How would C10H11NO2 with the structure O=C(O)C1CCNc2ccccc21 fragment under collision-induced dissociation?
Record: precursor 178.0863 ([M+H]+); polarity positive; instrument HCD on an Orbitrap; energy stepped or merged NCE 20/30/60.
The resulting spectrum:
86.0032:6 105.0695:6[C8H9+] 106.9998:3 115.0539:10[C9H7+] 117.0569:30[C8H7N+] 130.0648:5[C9H8N+] 131.0726:3[C9H9N+] 132.0808:100[C9H10N+] 178.0864:9[C10H12NO2+]
